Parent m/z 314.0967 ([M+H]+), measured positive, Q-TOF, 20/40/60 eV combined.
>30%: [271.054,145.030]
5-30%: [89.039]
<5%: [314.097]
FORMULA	C16H15N3O2S
PRECURSOR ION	C16H16N3O2S+
RDBE	11
GROUPS	amide; tertiary amine; benzene ring; furan; thiazole
NAME	N-{5-methyl-4H,5H,6H,7H-[1,3]thiazolo[5,4-c]pyridin-2-yl}-1-benzofuran-2-carboxamide
SMILES	CN1CCc2nc(NC(=O)c3cc4ccccc4o3)sc2C1
